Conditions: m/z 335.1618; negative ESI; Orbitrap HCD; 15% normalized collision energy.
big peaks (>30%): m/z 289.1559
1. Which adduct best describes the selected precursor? [M+HCOO]-
2. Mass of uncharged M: 290.1630
3. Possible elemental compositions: C16H22N2O3 (+1.9 ppm), C13H23FN2O4 (-2.0 ppm), C14H24F2N2S (+2.7 ppm), C14H27O4P (-3.8 ppm), C15H27ClO3 (-4.4 ppm); 7 CHNOPSFCl formulas within 5 ppm
4. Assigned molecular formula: C16H22N2O3
5. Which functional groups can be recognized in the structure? amide, lactam, methoxy, benzene ring
6. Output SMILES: COc1cc(C)c(NC(=O)C2CCCC(=O)N2)c(C)c1C
